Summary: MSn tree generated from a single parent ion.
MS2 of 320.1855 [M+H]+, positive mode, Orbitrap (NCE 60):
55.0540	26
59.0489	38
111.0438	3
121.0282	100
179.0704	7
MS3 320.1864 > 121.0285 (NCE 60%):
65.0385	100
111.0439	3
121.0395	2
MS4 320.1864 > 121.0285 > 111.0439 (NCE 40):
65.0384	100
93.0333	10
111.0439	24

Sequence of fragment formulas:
C18H26NO4+ -(C11H21NO2)-> C7H5O2+
Formula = C18H25NO4
Smiles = COCCOc1ccc(C(=O)N2CCC(OCC3CC3)C2)cc1
